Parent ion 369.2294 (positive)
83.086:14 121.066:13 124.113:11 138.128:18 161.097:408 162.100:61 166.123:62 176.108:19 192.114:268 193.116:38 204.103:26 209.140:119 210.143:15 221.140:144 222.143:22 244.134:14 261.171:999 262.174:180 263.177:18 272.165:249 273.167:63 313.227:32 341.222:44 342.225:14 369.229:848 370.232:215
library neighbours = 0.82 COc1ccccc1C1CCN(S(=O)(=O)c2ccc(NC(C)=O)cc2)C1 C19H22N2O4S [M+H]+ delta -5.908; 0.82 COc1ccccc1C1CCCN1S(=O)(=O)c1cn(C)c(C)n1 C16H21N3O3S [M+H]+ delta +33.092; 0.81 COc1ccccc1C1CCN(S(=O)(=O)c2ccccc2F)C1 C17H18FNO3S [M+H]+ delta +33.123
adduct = [M+H]+
formula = C21H28N4O2
fragments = 261.171 C14H21N4O+, 192.114 C10H14N3O+, 161.097 C11H13O+
rdbe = 10
groups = amide, methoxy, benzene ring, pyrrolidine
smiles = COc1ccccc1C1CCCN1C(=O)c1nnn(CC2CCCC2)c1C
instrument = Bruker timsTOF Pro 2
collision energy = 20 eV
ccs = 192.5
